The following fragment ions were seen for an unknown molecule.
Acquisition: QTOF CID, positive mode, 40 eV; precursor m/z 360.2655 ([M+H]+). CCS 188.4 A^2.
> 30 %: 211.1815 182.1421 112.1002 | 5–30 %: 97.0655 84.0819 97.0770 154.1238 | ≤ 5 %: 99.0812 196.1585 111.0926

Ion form [M+H]+; neutral M computed as 360.2655 - 1.0073 = 359.2582.
10 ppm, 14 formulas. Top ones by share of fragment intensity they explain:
C18H34FN3O3 -0.5 ppm, 100%
C21H33N3O2 +2.6 ppm, 100%
C18H37N3O2S -6.7 ppm, 100%
Fragment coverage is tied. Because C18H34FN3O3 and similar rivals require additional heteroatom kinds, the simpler C21H33N3O2 is chosen (+2.6 ppm; RDBE 7).
Fragment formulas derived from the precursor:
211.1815 C12H23N2O+, loss of C9H11NO
182.1421 C10H18N2O+, loss of C11H16NO
154.1238 C9H16NO+, loss of C12H18N2O
112.1002 C6H12N2+, loss of C15H22NO2
99.0812 C6H11O+, loss of C15H23N3O
97.0770 C5H9N2+, loss of C16H25NO2
97.0655 C6H9O+, loss of C15H25N3O
84.0819 C5H10N+, loss of C16H24N2O2
This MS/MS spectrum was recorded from CCc1ccccc1NC(=O)C(C)N1CCN(CC2CCOCC2)CC1, which has the formula C21H33N3O2.
